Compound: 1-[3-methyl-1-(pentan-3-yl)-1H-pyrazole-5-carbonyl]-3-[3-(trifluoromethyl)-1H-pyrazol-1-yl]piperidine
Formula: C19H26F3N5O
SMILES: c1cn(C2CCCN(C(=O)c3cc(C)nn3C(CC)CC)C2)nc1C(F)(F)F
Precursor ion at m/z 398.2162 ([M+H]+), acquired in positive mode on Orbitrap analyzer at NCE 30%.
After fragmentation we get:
+++ over 30%: 192.113 [C10H14N3O+] 288.126 [C14H15FN5O+] 328.138 [C14H17F3N5O+]
++ 5 to 30%: 84.081 [C5H10N+] 109.040 [C5H5N2O+] 127.050 138.066 [C6H8N3O+] 220.106 [C9H13F3N3+] 308.133 [C14H16F2N5O+]
